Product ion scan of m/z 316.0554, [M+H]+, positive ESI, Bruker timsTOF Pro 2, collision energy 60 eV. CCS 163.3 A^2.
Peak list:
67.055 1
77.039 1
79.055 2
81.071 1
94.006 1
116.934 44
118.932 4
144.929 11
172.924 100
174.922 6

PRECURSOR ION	C13H19BrNO3+
FRAGMENTS	172.924 C5H2BrO2+; 144.929 C4H2BrO+; 116.934 C3H2Br+
FORMULA	C13H18BrNO3
RDBE	5
SMILES	O=C(c1cc(Br)co1)N1CCCC(CCO)CC1
